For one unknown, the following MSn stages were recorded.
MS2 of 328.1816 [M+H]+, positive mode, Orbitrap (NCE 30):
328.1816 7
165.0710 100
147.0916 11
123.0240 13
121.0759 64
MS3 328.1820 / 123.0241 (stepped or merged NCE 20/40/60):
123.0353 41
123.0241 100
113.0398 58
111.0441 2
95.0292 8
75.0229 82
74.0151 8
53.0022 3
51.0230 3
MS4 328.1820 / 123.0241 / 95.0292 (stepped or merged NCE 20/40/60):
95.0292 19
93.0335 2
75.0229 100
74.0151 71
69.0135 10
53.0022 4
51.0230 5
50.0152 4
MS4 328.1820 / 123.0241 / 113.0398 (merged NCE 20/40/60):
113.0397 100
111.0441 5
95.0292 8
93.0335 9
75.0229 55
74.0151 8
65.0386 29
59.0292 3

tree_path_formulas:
C19H23FN3O+, minus C12H19N3 gives C7H4FO+, minus CO gives C6H4F+
1. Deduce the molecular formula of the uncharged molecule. C19H22FN3O
2. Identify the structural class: Organooxygen compounds / Carbonyl compounds
3. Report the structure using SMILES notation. O=C(CCCN1CCN(c2ccccn2)CC1)c1ccc(F)cc1
4. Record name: Azaperone
